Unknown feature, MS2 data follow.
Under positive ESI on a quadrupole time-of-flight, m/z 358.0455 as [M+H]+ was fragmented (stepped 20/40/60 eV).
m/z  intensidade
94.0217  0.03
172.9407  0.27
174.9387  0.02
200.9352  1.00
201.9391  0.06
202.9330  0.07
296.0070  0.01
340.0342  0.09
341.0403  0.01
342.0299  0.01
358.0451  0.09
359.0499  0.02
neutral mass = 357.0376
precursor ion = C15H18BrFNO3+
fragments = 340.0342 C15H16BrFNO2+; 200.9352 C7H3BrFO+; 172.9407 C6H3BrF+; 94.0217 C6H3F+
neutral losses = H2O (water) to 340.0342
formula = C15H17BrFNO3
rdbe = 7
groups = carboxylic acid; amide; benzene ring; piperidine; aryl fluoride; aryl bromide
smiles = O=C(O)CCC1CCCN(C(=O)c2ccc(Br)c(F)c2)C1
